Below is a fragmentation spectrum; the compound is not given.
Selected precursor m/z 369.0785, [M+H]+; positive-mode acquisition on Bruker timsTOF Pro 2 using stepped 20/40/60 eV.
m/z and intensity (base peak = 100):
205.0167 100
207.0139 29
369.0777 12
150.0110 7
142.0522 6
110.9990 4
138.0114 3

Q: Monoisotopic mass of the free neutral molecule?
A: 368.0710
Q: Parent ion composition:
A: C15H18ClN4O3S+
Q: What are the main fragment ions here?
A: 205.0167 C10H6ClN2O+, 110.9990 C6H4Cl+
Q: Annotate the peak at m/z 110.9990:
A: C6H4Cl+
Q: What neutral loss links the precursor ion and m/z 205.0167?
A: C5H12N2O2S
Q: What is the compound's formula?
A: C15H17ClN4O3S
Q: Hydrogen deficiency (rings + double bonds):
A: 9
Q: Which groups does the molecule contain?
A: amide, sulfonamide, benzene ring, pyrrolidine, pyrazole, aryl chloride
Q: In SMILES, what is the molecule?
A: CS(=O)(=O)NC1CCN(C(=O)c2cnn(-c3ccc(Cl)cc3)c2)C1
